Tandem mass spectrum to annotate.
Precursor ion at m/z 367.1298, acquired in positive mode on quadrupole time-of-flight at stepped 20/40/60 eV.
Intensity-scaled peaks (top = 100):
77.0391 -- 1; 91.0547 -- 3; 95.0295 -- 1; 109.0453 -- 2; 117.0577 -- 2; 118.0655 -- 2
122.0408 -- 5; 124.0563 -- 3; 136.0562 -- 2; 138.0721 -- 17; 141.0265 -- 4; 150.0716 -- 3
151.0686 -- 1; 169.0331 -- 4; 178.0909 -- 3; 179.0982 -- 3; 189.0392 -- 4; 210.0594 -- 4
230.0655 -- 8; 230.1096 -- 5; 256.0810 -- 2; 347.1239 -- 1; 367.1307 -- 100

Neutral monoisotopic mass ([M+H]+): 367.1298 - 1.0073 = 366.1225 Da
Accurate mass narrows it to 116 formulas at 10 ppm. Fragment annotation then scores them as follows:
C15H21F3N2O3S +0.1 ppm, 100%
C13H15F5N6O -0.6 ppm, 100%
C11H20F2N8S2 +1.3 ppm, 100%
C16H14F4N6 +2.5 ppm, 100%
C14H20F2N2O7 -3.6 ppm, 100%
Result: C16H14F4N6 (+2.5 ppm, RDBE 11). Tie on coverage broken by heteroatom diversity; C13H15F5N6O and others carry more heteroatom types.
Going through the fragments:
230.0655 C8H7F3N5+, loss of C8H8FN
210.0594 C8H6F2N5+, loss of C8H9F2N
189.0392 C6H4F3N4+, loss of C10H11FN2
169.0331 C6H3F2N4+, loss of C10H12F2N2
138.0721 C8H9FN+, loss of C8H6F3N5
124.0563 C7H7FN+, loss of C9H8F3N5
122.0408 C7H5FN+, loss of C9H10F3N5
Fragmentation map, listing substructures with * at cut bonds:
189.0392 *c1ccc2nnc(C(F)(F)F)n2n1
These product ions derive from Fc1ccccc1N1CCN(c2ccc3nnc(C(F)(F)F)n3n2)CC1, molecular formula C16H14F4N6.
